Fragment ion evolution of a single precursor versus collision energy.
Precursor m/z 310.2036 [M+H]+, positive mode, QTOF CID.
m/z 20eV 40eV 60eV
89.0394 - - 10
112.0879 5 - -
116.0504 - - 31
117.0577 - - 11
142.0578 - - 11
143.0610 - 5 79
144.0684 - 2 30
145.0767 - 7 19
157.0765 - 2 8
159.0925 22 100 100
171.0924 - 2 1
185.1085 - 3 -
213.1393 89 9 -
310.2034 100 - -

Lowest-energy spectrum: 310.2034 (C18H24N5+) on top. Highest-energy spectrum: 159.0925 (C10H11N2+) on top.
Annotated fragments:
213.1393 C14H17N2+; 159.0925 C10H11N2+; 145.0767 C9H9N2+; 144.0684 C9H8N2+; 143.0610 C9H7N2+; 117.0577 C8H7N+; 116.0504 C8H6N+
Formula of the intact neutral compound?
C18H23N5
Write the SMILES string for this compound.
Cc1nc(C)n(CC2CCCN(c3ccc(C#N)cc3C)C2)n1
Name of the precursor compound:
4-{3-[(3,5-dimethyl-1H-1,2,4-triazol-1-yl)methyl]piperidin-1-yl}-3-methylbenzonitrile
